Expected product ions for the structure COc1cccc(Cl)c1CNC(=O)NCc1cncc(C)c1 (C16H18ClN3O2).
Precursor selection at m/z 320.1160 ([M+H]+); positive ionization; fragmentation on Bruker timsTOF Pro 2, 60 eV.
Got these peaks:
mz | int | Annotation
77.0396 | 5 | C6H5+
79.0551 | 4 | C6H7+
89.0395 | 3 | C7H5+
92.0506 | 9 | C6H6N+
94.0659 | 10 | C6H8N+
99.0004 | 2 | C5H4Cl+
106.0659 | 20 | C7H8N+
107.0735 | 100 | C7H9N+
121.0768 | 8 | C7H9N2+
123.0925 | 3 | C7H11N2+
125.0161 | 16 | C7H6Cl+
149.0717 | 58 | C8H9N2O+
